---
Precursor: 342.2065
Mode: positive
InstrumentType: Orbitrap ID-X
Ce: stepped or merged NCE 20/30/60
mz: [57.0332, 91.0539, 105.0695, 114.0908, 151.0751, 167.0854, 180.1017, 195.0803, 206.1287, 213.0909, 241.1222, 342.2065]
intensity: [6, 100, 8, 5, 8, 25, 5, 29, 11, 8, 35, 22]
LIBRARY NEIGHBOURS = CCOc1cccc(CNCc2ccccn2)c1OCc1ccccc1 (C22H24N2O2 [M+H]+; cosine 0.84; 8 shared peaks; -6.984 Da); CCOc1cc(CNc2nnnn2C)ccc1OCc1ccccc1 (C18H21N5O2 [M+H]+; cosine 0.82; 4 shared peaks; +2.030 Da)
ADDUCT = [M+H]+
FORMULA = C21H27NO3
FRAGMENTS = 241.1222 C16H17O2+; 213.0909 C14H13O2+; 195.0803 C14H11O+; 167.0854 C13H11+; 151.0751 C9H11O2+; 105.0695 C8H9+; 91.0539 C7H7+; 57.0332 C3H5O+
SMILES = C1CCC(CNCc2cccc(OCC)c2OCc2ccccc2)O1
